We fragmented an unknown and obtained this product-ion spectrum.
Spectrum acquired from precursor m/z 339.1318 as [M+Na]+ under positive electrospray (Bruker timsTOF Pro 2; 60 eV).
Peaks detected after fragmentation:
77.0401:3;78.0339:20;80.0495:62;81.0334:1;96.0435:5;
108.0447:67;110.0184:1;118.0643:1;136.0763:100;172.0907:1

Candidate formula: C17H20N2O4. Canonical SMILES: O=C(OCCCn1ccccc1=O)c1noc2c1CCCCC2. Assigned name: 3-(2-oxo-1,2-dihydropyridin-1-yl)propyl 4H,5H,6H,7H,8H-cyclohepta[d][1,2]oxazole-3-carboxylate.
